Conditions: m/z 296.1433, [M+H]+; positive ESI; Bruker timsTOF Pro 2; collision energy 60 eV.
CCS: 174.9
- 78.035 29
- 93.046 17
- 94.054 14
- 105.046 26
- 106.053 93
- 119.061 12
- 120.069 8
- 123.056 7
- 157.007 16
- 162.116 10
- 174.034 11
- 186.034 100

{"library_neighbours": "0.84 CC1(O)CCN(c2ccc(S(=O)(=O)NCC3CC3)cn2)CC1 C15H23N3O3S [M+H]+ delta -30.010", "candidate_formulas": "C14H21N3O2S (+2.0 ppm), C11H19F6NO (-3.6 ppm), C12H23FNO4P (+3.9 ppm), C11H25N3O2S2 (-9.5 ppm); 22 CHNOPSFCl formulas within 10 ppm", "formula": "C14H21N3O2S", "smiles": "C1CC(C)N(c2ccc(S(=O)(=O)NCC3CC3)cn2)C1"}
